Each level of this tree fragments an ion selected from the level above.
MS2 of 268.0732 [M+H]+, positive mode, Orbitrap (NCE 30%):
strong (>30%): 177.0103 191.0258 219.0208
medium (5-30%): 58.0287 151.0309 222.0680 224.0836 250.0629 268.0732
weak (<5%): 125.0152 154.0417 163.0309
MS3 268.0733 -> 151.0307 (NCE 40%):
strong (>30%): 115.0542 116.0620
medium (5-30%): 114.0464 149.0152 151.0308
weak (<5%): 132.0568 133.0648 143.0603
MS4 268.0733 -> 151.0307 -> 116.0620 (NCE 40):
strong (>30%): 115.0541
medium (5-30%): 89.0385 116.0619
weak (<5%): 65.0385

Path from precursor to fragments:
C13H15ClNO3+ -(C4H7NO3)-> C9H8Cl+ -(Cl)-> C9H8+
formula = C13H14ClNO3
smiles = CN1C(=O)CCC(C(=O)O)C1c1cccc(Cl)c1
